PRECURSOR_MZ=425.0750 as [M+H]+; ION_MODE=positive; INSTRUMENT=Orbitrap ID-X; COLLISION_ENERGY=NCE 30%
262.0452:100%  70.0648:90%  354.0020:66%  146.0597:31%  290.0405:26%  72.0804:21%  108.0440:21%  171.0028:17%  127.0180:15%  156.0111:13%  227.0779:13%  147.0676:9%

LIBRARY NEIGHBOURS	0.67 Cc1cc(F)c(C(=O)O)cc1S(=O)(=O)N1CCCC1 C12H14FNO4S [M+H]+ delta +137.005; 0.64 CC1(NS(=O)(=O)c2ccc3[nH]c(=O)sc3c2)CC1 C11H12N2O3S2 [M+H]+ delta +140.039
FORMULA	C19H21ClN2O3S2
NEUTRAL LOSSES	C4H9N (pyrrolidine) to 354.0020
SMILES	CC(Sc1ccc(Cl)cc1)C(=O)Nc1ccc(S(=O)(=O)N2CCCC2)cc1
